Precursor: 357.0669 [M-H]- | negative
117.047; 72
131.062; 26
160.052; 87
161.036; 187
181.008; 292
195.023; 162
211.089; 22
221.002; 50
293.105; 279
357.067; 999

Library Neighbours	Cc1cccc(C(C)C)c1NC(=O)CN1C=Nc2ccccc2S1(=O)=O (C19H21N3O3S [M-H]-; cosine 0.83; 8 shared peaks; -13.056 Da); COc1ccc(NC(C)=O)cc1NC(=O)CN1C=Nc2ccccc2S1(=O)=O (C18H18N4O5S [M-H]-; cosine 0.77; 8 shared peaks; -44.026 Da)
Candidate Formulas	C11H17F3N4O2S2 (-0.9 ppm), C16H14N4O4S (+1.7 ppm), C12H20ClFN2O5S (-6.6 ppm); 131 CHNOPSFCl formulas within 10 ppm
Formula	C16H14N4O4S
Smiles	c1cc(NC(=O)CN2C=Nc3ccccc3S2(=O)=O)ccc1C(N)=O
Instrument	Bruker timsTOF Pro 2
Collision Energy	20 eV
Ccs	185.4
